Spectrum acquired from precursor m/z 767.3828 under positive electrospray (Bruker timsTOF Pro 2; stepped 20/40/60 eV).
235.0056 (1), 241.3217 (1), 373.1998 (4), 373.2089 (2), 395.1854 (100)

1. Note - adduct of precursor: [2M+Na]+
2. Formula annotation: C20H25FN4O2
3. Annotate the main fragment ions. 395.1854 C20H25FN4NaO2+
